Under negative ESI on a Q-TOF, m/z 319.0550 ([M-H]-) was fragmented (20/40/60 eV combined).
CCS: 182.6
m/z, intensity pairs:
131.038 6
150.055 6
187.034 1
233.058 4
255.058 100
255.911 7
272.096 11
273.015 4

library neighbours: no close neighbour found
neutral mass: 320.0620
candidate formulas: C12H11F3N2O5 (+0.8 ppm), C18H12N2O2S (+1.0 ppm), C15H11ClF2N4 (-5.5 ppm), C9H20O8S2 (+7.2 ppm), C12H17ClN2O4S (+7.9 ppm); 89 CHNOPSFCl formulas within 10 ppm
formula: C12H11F3N2O5
fragments: 273.015 C10H4F3N2O4-, 255.058 C11H9F2N2O3-, 150.055 C8H8NO2-, 131.038 C8H5NO-
rdbe: 7
smiles: O=C(O)c1ccc(C(=O)NC2CCN(CC(F)(F)F)C2=O)o1
